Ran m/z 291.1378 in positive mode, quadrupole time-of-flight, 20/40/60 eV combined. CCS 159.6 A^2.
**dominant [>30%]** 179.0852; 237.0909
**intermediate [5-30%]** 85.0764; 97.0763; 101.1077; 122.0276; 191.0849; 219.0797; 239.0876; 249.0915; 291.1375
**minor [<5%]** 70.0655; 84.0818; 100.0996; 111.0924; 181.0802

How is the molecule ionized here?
[M+H]+
State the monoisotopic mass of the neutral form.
290.1300
Elemental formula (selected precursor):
C12H23N2O4S+
Can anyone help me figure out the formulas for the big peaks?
237.0909 C8H17N2O4S+; 191.0849 C7H15N2O2S+; 179.0852 C6H15N2O2S+
Determine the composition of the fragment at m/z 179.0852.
C6H15N2O2S+
Which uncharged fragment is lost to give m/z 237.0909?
C4H6
Best-fit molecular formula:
C12H22N2O4S
Hydrogen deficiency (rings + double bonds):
3
Which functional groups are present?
amide; sulfonamide; piperazine
Putative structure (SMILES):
CC1CN(C(=O)COCC2CC2)CCN1S(C)(=O)=O
What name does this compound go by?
2-(cyclopropylmethoxy)-1-[(3S)-4-methanesulfonyl-3-methylpiperazin-1-yl]ethan-1-one
